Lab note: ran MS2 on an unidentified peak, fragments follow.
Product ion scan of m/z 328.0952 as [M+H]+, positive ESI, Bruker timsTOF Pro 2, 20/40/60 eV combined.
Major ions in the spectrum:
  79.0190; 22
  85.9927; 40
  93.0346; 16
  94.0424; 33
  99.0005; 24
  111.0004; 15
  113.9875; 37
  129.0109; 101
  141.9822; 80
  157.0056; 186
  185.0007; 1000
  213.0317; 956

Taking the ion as [M+H]+, the neutral mass is 328.0952 - 1.0073 = 327.0879 Da.
Mass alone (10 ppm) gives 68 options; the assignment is C15H18ClNO5, error +1.8 ppm, RDBE 7.
Reading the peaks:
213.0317 C10H10ClO3+, loss of C5H9NO2
185.0007 C8H6ClO3+, loss of C7H13NO2
157.0056 C7H6ClO2+, loss of C8H13NO3
129.0109 C6H6ClO+, loss of C9H13NO4
Each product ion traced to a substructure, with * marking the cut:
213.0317 *C(=O)c1cc(Cl)c(OCC)c(OC)c1
185.0007 *Oc1c(Cl)cc(C(*)=O)cc1OC
157.0056 *Oc1c(Cl)cc(*)cc1OC
Pretty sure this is CCOc1c(Cl)cc(C(=O)N2CCCC2C(=O)O)cc1OC - formula checks out as C15H18ClNO5.
